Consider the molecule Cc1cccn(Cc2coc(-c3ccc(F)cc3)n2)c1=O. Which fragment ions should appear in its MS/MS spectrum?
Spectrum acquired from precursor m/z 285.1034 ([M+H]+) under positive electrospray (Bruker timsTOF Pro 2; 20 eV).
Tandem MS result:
HIGH (30-100%) | 176.0516 [C10H7FNO+]
MID (5-30%) | 285.1042 [C16H14FN2O2+], 148.0566 [C9H7FN+], 121.0458
